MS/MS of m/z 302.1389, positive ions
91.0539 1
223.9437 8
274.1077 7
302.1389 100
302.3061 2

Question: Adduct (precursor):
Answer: [M+H]+
Question: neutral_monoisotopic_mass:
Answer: 301.1314
Question: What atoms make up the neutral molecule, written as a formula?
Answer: C17H19NO4
Question: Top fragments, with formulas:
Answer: 274.1077 C15H16NO4+
Question: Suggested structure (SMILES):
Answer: CCOc1coc(C(=O)NCCCc2ccccc2)cc1=O
Question: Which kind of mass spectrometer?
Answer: Orbitrap ID-X
Question: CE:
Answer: NCE 15%
